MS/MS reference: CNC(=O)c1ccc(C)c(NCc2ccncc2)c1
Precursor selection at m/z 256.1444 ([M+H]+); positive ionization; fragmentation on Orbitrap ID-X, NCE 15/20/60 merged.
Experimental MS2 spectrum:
              m/z RelativeIntensity
           58.028                 2
           80.049                 9
           92.049                12
           93.057                56
          105.057                 3
          106.065                 3
          107.073                 5
          134.060                 4
          180.081                 5
          181.076                 4
          182.084                11
          225.102               100
          256.144                40
